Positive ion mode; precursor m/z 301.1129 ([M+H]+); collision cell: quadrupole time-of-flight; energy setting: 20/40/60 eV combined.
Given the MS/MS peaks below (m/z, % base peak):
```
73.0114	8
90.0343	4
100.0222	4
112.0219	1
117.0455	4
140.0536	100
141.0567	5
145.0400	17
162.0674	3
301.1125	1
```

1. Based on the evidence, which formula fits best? C15H16N4OS
2. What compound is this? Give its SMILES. Cc1cnc(C(C)(C)NC(=O)c2cccc3cn[nH]c23)s1
